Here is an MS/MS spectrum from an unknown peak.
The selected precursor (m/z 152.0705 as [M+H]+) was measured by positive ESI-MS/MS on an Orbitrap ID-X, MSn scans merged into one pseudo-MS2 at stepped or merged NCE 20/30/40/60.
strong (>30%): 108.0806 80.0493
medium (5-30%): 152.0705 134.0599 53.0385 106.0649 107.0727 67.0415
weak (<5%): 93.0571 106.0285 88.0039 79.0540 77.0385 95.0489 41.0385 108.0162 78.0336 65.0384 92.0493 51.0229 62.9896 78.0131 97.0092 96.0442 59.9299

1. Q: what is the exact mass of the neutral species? 151.0633
2. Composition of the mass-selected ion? C8H10NO2+
3. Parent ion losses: H2O (water) to 134.0599; CO2 (carbon dioxide) to 108.0806; CH2O2 (formic acid (or H2O + CO)) to 106.0649
4. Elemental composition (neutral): C8H9NO2
5. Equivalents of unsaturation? 5
6. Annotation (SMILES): O=C(O)c1cc2n(c1)CCC2
